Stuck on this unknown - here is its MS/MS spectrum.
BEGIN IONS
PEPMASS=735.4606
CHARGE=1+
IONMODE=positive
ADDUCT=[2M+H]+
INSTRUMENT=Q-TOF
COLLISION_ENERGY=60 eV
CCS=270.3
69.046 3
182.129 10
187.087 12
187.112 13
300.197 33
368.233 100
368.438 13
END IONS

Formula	C22H29N3O2
Smiles	O=C(CCCc1ccc(C2CC2)cc1)NC1CC(Cn2ccnc2)CC1O
